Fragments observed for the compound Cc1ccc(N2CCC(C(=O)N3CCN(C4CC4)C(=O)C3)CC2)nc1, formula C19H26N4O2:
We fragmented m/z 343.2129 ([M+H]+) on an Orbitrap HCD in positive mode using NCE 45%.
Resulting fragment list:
abundant [> 30 %]: 121.076	175.123	203.118. less abundant [5–30 %]: 109.076	147.092	173.108	185.108. low abundance [≤ 5 %]: 95.049	113.107	135.092	159.092	175.087.
